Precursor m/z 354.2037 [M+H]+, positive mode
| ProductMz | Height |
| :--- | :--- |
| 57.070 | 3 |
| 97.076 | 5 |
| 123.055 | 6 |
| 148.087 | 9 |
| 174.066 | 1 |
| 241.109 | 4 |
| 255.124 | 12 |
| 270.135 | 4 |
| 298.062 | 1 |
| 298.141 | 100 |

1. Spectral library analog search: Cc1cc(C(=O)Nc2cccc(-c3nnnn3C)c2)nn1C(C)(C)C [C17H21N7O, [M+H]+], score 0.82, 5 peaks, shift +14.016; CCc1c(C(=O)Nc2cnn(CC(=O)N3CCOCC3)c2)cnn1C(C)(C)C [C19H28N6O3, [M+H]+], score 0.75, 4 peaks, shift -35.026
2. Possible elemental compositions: C18H23N7O (0.0 ppm), C14H28FN3O6 (+0.6 ppm), C15H32FN3OS2 (-1.9 ppm), C10H27N9O3S (+1.9 ppm); 19 CHNOPSFCl formulas within 5 ppm
3. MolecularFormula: C18H23N7O
4. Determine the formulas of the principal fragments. 298.141 C14H16N7O+, 148.087 C8H10N3+, 123.055 C6H7N2O+, 97.076 C5H9N2+
5. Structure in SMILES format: C(C)(C)(C)n1ncc(C(=O)Nc2cccc(-c3nnnn3C)c2)c1CC
6. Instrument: Orbitrap ID-X
7. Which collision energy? NCE 20
